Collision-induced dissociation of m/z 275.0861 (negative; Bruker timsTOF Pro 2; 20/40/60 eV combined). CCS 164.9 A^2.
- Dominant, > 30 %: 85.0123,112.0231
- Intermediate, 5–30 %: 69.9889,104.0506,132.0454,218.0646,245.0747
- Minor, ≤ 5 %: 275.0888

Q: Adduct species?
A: [M-H]-
Q: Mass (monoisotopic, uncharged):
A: 276.0932
Q: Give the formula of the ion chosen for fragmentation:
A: C14H15N2O2S-
Q: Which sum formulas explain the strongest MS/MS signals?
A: 245.0747 C13H13N2OS-; 132.0454 C8H6NO-; 112.0231 C5H6NS-; 104.0506 C7H6N-
Q: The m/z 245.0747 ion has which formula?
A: C13H13N2OS-
Q: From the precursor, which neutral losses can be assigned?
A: CH2O (formaldehyde) to 245.0747
Q: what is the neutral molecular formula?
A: C14H16N2O2S
Q: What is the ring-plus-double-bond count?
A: 8
Q: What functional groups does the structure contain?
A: amide, alcohol, benzene ring, thiazole
Q: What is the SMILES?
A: CCc1ncsc1C(=O)NC(CO)c1ccccc1
